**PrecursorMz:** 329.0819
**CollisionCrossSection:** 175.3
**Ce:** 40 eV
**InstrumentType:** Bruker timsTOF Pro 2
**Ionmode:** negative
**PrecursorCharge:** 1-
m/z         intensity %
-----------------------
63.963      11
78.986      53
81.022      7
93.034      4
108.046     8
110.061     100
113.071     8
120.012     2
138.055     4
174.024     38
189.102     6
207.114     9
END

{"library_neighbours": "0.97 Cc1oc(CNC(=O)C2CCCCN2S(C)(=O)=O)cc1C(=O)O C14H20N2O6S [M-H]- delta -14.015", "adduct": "[M-H]-", "formula": "C13H18N2O6S", "fragments": "207.114 C11H15N2O2-, 174.024 C6H8NO3S-, 113.071 C5H9N2O-, 110.061 C6H8NO-, 108.046 C6H6NO-, 81.022 C4H3NO-, 78.986 CH3O2S-, 63.963 O2S-", "smiles": "Cc1oc(CNC(=O)C2CCCN2S(C)(=O)=O)cc1C(=O)O"}
